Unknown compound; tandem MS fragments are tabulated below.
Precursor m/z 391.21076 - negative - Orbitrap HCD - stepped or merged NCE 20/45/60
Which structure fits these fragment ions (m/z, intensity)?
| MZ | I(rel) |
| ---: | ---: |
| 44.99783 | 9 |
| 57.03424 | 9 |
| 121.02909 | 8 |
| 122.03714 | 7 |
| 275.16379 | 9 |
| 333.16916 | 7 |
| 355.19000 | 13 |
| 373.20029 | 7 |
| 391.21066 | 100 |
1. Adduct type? [M-H]-
2. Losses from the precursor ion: H4O2 (two waters) to 355.19000
3. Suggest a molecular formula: C22H32O6
4. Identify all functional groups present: carboxylic acid; alcohol; epoxide
5. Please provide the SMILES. C=C1C(O)C(O)C2(CC3C(C)=CCC4C(C)(C(=O)O)CCCC34C)OC2C1O
6. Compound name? Epoxyphomalin C
